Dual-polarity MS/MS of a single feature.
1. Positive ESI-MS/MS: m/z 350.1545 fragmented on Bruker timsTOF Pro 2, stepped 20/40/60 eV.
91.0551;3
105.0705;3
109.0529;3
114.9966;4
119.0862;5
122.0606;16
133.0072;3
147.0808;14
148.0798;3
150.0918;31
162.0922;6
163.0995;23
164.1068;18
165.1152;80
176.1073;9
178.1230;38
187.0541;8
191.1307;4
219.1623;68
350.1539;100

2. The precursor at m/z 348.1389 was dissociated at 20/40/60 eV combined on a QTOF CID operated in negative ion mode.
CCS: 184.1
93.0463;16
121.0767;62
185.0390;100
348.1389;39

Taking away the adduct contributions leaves 349.1472 from 350.1545 as [M+H]+, 349.1462 from 348.1389 as [M-H]-.
{"formula": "C17H23N3O3S", "fragments": "from the [M+H]+ precursor, 165.1152 C10H15NO+, 164.1068 C10H14NO+, 163.0995 C10H13NO+, 150.0918 C9H12NO+, 147.0808 C10H11O+", "smiles": "CC(C)(C)c1cccc(NS(=O)(=O)c2cnn(C3CCC3)c2)c1O", "name": "N-(3-tert-butyl-2-hydroxyphenyl)-1-cyclobutyl-1H-pyrazole-4-sulfonamide"}
